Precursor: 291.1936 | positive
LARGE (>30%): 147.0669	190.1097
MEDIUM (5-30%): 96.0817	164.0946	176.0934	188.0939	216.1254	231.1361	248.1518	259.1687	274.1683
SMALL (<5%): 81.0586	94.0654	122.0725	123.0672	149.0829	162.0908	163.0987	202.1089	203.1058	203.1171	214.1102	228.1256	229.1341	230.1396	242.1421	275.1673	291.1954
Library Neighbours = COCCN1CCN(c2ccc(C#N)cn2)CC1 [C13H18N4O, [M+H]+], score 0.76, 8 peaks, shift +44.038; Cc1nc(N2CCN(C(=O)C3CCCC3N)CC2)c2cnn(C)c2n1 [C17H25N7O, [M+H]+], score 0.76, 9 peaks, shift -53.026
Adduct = [M+H]+
Neutral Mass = 290.1855
Candidate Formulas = C11H23FN6O2 (-1.1 ppm), C14H22N6O (+2.8 ppm), C18H26O3 (-6.4 ppm); 13 CHNOPSFCl formulas within 10 ppm
Formula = C14H22N6O
Smiles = COCCC1CNCCN1c1nc(C)nc2c1cnn2C
Instrument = Bruker timsTOF Pro 2
Collision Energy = 40 eV
Ccs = 165.2
